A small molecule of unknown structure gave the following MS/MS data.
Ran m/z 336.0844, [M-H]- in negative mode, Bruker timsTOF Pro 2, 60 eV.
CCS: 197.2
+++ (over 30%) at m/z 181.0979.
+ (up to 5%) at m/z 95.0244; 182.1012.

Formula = C15H19N3O2S2
Smiles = Cc1ccsc1-c1nsc(NC(=O)C2CCOC(C)(C)C2)n1
